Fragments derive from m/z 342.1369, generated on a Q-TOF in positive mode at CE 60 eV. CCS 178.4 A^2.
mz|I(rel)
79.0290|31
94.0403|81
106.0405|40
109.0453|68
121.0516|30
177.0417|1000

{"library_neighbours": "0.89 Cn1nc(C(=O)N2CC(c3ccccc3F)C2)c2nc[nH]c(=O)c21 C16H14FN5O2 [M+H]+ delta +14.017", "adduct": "[M+H]+", "formula": "C17H16FN5O2", "fragments": "177.0417 C7H5N4O2+, 109.0453 C7H6F+", "groups": "amide; benzene ring; pyrazole; pyrimidine; aryl fluoride", "smiles": "c12c(=O)[nH]cnc1c(C(=O)N1CC(C)(c3ccccc3F)C1)nn2C"}
